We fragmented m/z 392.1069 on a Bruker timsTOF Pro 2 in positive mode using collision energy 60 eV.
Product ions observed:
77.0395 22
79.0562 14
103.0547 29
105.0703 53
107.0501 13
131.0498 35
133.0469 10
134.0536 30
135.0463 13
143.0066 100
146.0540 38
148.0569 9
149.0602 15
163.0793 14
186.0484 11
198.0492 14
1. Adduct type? [M+H]+
2. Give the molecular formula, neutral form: C20H19ClFNO4
3. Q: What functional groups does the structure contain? carboxylic acid, amide, benzene ring, aryl fluoride, aryl chloride
4. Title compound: 4-(2-{[2-(4-chloro-3-fluorophenyl)oxolan-3-yl]carbamoyl}ethyl)benzoic acid
5. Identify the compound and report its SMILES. c1(C2OCCC2NC(=O)CCc2ccc(C(=O)O)cc2)ccc(Cl)c(F)c1
